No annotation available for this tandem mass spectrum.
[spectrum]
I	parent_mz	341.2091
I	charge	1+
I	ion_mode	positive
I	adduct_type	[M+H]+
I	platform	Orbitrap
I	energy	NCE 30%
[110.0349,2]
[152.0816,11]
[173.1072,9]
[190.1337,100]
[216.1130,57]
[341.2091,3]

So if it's [M+H]+, the molecule itself is 341.2091 - 1.0073 = 340.2018 Da.
Candidates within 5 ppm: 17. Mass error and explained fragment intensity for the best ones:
C10H26ClFN10 +1.1 ppm, 100%
C15H25FN6O2 -1.4 ppm, 68%
C18H24N6O +2.0 ppm, 100%
C16H29N4O2P -2.9 ppm, 68%
Rather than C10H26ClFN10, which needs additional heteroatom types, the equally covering C18H24N6O is selected (+2.0 ppm, RDBE 10).
Main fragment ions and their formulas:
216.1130 C12H14N3O+, loss of C6H11N3
190.1337 C11H16N3+, loss of C7H9N3O
173.1072 C11H13N2+, loss of C7H12N4O
152.0816 C7H10N3O+, loss of C11H15N3
Pretty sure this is CC(C)n1cc(NC(=O)N2Cc3ncccc3N3CCCC3C2)cn1 - formula checks out as C18H24N6O.
